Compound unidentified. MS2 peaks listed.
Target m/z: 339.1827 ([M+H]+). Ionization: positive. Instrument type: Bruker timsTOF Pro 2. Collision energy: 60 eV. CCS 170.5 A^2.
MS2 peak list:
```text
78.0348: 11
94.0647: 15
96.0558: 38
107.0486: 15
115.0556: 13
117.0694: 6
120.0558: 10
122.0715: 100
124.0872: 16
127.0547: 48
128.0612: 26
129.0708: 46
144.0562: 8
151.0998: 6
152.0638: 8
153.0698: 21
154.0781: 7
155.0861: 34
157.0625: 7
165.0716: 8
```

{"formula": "C19H22N4O2", "smiles": "OC(CNC1CCc2ncnn2C1)COc1ccc2ccccc2c1", "name": "1-(naphthalen-2-yloxy)-3-({5H,6H,7H,8H-[1,2,4]triazolo[1,5-a]pyridin-6-yl}amino)propan-2-ol"}
